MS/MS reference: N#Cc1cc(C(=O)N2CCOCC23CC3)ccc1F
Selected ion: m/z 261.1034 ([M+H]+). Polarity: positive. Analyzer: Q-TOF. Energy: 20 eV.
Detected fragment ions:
# major (>30%)
192.0461 [C10H7FNO2+] 148.0199 [C8H3FNO+]
# moderate (5-30%)
261.1040 [C14H14FN2O2+] 191.0626 [C10H8FN2O+]
# minor (<5%)
96.0807 [C6H10N+]
Collision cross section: 158.7
